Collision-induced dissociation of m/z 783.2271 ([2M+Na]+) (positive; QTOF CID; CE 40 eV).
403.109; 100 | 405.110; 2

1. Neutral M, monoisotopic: 380.1195
2. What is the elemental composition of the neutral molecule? C21H20N2O3S
